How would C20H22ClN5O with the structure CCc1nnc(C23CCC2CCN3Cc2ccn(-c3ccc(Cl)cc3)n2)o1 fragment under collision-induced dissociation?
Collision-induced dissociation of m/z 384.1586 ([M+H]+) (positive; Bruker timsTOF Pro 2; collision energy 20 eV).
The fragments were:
191.0374,0.17 = C10H8ClN2+
272.0951,0.10 = C15H15ClN3+
286.1110,1.00 = C16H17ClN3+
289.0855,0.02
311.1063,0.06
312.1054,0.02
384.1590,0.40 = C20H23ClN5O+
